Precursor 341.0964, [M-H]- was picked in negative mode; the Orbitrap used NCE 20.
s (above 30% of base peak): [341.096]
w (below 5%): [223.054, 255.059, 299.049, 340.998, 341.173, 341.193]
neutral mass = 342.1038
formula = C18H18N2O3S
fragments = 299.049 C15H11N2O3S-
name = isopropyl 4-cyano-3-methyl-5-[(phenylacetyl)amino]-2-thiophenecarboxylate
smiles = Cc1c(C(=O)OC(C)C)sc(NC(=O)Cc2ccccc2)c1C#N
